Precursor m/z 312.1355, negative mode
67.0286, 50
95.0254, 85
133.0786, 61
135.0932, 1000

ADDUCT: [M-H]-
CANDIDATE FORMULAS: C17H19N3O3 (+0.4 ppm), C15H21F2N3S (+1.1 ppm), C14H23ClF3NO (+2.4 ppm), C11H25Cl2N5O (-2.7 ppm), C9H24ClN7OS (-7.6 ppm); 36 CHNOPSFCl formulas within 10 ppm
FORMULA: C17H19N3O3
FRAGMENTS: 135.0932 C8H11N2-; 133.0786 C8H9N2-; 95.0254 C4H3N2O-; 67.0286 C3H3N2-
SMILES: O=C(NC(C(=O)O)c1ccccc1)c1ccn(C2CCCC2)n1
INSTRUMENT: Bruker timsTOF Pro 2
COLLISION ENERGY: 40 eV
CCS: 196.5
